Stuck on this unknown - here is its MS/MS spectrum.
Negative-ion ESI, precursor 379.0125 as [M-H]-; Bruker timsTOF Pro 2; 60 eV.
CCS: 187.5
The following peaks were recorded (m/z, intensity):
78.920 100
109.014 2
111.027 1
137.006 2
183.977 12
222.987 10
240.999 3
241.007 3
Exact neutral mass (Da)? 380.0194. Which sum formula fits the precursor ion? C16H16BrN2O2S-. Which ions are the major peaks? 240.999 C9H10BrN2O-, 183.977 C7H7BrN-, 78.920 Br-. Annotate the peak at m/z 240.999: C9H10BrN2O-. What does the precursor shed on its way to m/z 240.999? C7H6OS. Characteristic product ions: 78.920 = bromide. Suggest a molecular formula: C16H17BrN2O2S. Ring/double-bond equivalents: 9. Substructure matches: amide, benzene ring, thiophene, aryl bromide. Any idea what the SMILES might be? N(C(=O)CNC(=O)CCc1ccsc1)c1ccc(Br)cc1C.
